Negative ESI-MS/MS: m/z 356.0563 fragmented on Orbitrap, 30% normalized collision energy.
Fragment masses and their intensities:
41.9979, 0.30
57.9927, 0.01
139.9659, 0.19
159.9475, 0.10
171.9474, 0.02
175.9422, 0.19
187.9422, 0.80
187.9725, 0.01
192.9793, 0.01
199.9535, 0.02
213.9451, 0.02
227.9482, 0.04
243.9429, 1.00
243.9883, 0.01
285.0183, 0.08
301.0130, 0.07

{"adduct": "[M-H]-", "formula": "C15H17Cl2N3O3", "groups": "amide; benzene ring; aryl chloride", "smiles": "CCCCOc1c(Cl)cc(C(=O)Nc2nonc2CC)cc1Cl"}
